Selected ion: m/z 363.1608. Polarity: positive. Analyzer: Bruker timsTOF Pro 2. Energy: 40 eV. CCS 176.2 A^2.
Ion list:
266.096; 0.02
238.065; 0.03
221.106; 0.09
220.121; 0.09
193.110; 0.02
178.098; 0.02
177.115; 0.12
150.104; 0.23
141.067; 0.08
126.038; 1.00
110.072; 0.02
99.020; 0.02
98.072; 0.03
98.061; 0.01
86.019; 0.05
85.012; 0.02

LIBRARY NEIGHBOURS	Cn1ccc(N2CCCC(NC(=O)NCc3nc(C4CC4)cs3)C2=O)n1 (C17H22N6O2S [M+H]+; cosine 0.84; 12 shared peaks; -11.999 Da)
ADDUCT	[M+H]+
FORMULA	C16H22N6O2S
SMILES	Cc1nc(CNC(=O)NC2CCCN(c3ccn(C)n3)C2=O)sc1C
